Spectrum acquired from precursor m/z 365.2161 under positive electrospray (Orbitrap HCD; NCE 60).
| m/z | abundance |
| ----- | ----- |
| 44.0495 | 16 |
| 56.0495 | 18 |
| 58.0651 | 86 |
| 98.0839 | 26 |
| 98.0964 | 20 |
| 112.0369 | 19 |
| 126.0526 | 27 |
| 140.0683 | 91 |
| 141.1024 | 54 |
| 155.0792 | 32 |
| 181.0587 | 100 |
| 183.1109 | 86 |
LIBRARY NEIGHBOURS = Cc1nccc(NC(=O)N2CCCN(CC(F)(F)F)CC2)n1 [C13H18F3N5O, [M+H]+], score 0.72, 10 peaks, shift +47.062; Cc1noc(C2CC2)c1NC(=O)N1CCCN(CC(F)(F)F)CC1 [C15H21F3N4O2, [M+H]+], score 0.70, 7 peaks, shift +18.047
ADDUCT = [M+H]+
FORMULA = C16H27F3N4O2
FRAGMENTS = 183.1109 C7H14F3N2+, 181.0587 C6H8F3N2O+, 141.1024 C7H13N2O+, 140.0683 C5H9F3N+, 58.0651 C3H8N+
SMILES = CC(=O)N1CCC(CNC(=O)N2CCCN(CC(F)(F)F)CC2)CC1
